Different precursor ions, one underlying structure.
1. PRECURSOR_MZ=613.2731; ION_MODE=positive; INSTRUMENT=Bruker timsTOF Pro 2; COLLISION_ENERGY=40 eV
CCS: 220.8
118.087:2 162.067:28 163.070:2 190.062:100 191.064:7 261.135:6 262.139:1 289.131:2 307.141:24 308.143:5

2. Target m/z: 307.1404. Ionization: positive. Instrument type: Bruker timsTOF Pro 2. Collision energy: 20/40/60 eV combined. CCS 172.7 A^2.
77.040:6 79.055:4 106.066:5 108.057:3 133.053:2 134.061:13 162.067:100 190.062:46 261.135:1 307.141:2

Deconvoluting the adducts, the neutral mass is 306.1329 from 613.2731 as [2M+H]+; 306.1331 from 307.1404 as [M+H]+.
Chemical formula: C14H18N4O4. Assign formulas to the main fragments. from the [M+H]+ precursor, 190.062 C9H8N3O2+, 162.067 C8H8N3O+, 108.057 C5H6N3+. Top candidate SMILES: Cc1[nH]c2ccnn2c(=O)c1CC(=O)NC(C(=O)O)C(C)C. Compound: (2R)-3-methyl-2-(2-{5-methyl-7-oxo-4H,7H-pyrazolo[1,5-a]pyrimidin-6-yl}acetamido)butanoic acid.
